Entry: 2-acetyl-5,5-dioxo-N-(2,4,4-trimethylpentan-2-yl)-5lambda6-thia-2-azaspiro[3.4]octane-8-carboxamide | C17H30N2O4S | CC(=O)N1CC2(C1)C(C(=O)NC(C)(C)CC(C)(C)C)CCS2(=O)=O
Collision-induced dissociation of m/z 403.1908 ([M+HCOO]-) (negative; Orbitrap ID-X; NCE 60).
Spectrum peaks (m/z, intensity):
234.1857 5 "C15H24NO-",
232.1706 3 "C15H22NO-",
222.1856 3 "C14H24NO-",
206.1544 7 "C13H20NO-",
178.0742 2 "C9H10N2O2-",
138.0919 15 "C8H12NO-",
136.0762 2 "C8H10NO-",
122.0606 19 "C7H8NO-",
120.0449 19 "C7H6NO-",
90.9854 10 "C2H3O2S-",
79.9568 4 "O3S-",
64.9698 35 "HO2S-",
63.9619 100 "O2S-",
58.0293 49 "C2H4NO-",
44.9977 86,
41.9981 10 "CNO-"
